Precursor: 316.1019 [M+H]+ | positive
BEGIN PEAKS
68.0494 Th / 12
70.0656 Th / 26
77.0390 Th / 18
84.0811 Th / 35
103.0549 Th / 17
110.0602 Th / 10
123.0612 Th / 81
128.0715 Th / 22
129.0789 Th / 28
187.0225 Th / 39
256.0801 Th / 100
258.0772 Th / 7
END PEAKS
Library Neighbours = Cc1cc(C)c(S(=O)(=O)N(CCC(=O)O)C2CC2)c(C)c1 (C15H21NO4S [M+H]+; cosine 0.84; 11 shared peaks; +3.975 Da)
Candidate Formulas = C14H18FNO4S (+1.8 ppm), C8H22N5O2PS2 (-2.0 ppm), C13H17NO8 (-2.5 ppm), C9H22ClN5OS2 (-2.6 ppm), C7H13ClF3N9 (+3.7 ppm); 47 CHNOPSFCl formulas within 10 ppm
Formula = C14H18FNO4S
Fragments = 256.0801 C12H15FNO2S+; 187.0225 C8H8FO2S+; 123.0612 C8H8F+
Smiles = Cc1cc(F)cc(C)c1S(=O)(=O)N(CCC(=O)O)C1CC1
Instrument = Bruker timsTOF Pro 2
Collision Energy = stepped 20/40/60 eV
Ccs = 159.3
